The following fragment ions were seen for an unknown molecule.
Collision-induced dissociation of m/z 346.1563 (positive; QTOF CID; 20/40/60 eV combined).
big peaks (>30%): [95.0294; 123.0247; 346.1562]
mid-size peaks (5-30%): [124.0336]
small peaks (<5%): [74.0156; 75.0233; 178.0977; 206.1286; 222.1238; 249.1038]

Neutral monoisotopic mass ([M+H]+): 346.1563 - 1.0073 = 345.1490 Da
57 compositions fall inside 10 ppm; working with C18H20FN3O3 (+0.4 ppm; RDBE 10).
Taking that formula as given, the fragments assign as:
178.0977 C9H12N3O+, loss of C9H9FO2
124.0336 C7H5FO+, loss of C11H16N3O2
123.0247 C7H4FO+, loss of C11H17N3O2
95.0294 C6H4F+, loss of C12H17N3O3
75.0233 C6H3+, loss of C12H18FN3O3
Fragments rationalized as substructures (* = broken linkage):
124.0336 *C(=O)c1ccc(F)cc1
123.0247 *C(=O)c1ccc(F)cc1
95.0294 *c1ccc(F)cc1
75.0233 *c1ccc(*)cc1
What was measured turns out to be CCc1ocnc1C(=O)N1CCCN(C(=O)c2ccc(F)cc2)CC1, i.e. C18H20FN3O3.
